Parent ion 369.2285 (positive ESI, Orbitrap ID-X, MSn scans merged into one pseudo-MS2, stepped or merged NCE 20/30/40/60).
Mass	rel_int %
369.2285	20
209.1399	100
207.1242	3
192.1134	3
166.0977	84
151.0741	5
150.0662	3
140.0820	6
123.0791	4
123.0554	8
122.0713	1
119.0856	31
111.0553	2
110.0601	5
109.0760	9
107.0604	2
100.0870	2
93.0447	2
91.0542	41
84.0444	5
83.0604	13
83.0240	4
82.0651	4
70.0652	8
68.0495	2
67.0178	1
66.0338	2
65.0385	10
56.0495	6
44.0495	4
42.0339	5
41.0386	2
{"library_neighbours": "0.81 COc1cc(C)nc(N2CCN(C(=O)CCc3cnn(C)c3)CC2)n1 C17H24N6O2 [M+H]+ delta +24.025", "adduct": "[M+H]+", "formula": "C21H28N4O2", "smiles": "COc1cc(C)nc(N2CCN(C(=O)CC(C)(C)c3ccccc3)CC2)n1"}
